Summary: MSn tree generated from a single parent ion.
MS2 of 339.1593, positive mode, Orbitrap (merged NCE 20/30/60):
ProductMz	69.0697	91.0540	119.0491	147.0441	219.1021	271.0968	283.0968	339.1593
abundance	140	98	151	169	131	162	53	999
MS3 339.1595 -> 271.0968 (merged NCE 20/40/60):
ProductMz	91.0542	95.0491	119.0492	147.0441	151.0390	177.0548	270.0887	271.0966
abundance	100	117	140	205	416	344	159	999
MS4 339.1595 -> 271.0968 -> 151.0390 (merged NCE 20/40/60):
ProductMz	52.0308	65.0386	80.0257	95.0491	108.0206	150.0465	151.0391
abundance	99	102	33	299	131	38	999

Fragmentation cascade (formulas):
C21H23O4+ -(C5H8)-> C16H15O4+ -(C8H8O)-> C8H7O3+
ADDUCT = [M+H]+
FORMULA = C21H22O4
SMILES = COc1cc2c(cc1CC=C(C)C)C(=O)CC(c1ccc(O)cc1)O2
NAME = Bavachinin
